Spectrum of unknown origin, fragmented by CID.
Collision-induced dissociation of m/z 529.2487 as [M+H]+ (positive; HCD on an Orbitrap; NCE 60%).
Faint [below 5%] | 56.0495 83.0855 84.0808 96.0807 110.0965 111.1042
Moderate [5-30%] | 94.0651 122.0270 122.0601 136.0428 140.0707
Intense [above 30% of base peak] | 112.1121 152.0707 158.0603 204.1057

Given [M+H]+, one obtains M = 529.2487 - 1.0073 = 528.2414 Da.
Formula: C27H36N4O5S, +1.5 ppm, RDBE 12 (one of 168 candidates at 5 ppm).
Fragments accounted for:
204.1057 C9H18NO2S+, loss of C18H19N3O3
158.0603 C10H8NO+, loss of C17H29N3O4S
152.0707 C8H10NO2+, loss of C19H27N3O3S
112.1121 C7H14N+, loss of C20H23N3O5S
94.0651 C6H8N+, loss of C21H29N3O5S
Candidate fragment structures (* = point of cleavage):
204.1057 *C(C)C1CCN(S(=O)(=O)CC)CC1
158.0603 *C(=O)c1c(C)n(*)c2ccccc12
152.0707 *Cc1c(OC)cc(C)[nH]c1=O
112.1121 *C(C)C1CCN(*)CC1
Note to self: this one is C(NC(=O)c1c(C)n(C(C)C2CCN(S(=O)(=O)CC)CC2)c2ccccc12)c1c(OC)cc(C)[nH]c1=O, C27H36N4O5S.
